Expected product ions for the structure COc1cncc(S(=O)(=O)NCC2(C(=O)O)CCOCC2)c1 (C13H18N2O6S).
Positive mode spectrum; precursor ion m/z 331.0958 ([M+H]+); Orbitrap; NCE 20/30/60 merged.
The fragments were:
strong (>30%): 97.065 [C6H9O+] 108.044 [C6H6NO+] 109.052 [C6H7NO+] 126.055 [C6H8NO2+] 201.033 [C7H9N2O3S+] 255.080 [C11H15N2O3S+] 285.090 [C12H17N2O4S+] 331.096 [C13H19N2O6S+]
medium (5-30%): 67.054 [C5H7+] 69.070 [C5H9+] 82.065 [C5H8N+] 93.021 [C5H3NO+] 113.083 [C6H11NO+] 141.042 [C6H7NO3+] 174.022 [C6H8NO3S+] 189.033 [C6H9N2O3S+]
